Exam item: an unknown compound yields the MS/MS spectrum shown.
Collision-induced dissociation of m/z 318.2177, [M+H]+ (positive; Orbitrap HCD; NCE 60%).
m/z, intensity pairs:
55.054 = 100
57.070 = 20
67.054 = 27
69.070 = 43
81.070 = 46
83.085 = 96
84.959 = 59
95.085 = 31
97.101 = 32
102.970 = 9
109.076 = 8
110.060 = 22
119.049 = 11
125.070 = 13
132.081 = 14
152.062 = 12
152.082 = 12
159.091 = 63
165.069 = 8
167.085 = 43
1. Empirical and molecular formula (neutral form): C18H27N3O2
2. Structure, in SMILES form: CCCCC1CCC(c2nc(C#N)c(N3CCOCC3)o2)CC1
3. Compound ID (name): 2-(4-butylcyclohexyl)-5-(4-morpholinyl)-1,3-oxazole-4-carbonitrile
